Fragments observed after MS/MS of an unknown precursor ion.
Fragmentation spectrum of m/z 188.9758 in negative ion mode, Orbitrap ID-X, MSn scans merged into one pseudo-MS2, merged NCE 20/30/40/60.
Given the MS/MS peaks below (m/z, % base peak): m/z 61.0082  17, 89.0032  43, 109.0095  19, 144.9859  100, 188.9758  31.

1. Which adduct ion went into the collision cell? [M-H]-
2. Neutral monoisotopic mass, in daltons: 189.9833
3. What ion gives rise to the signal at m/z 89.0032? C6HO-
4. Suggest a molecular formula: C7H4ClFO3
5. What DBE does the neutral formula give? 5
6. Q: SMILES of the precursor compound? O=C(O)c1cc(F)cc(Cl)c1O
